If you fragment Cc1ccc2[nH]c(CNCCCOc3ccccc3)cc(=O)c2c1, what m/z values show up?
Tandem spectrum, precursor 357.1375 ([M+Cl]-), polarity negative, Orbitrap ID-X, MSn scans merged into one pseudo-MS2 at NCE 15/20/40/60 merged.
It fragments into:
high [>30%]: m/z 93.034, 321.159
mid [5-30%]: m/z 158.061, 171.069, 227.118
low [<5%]: m/z 65.039, 172.076, 199.087
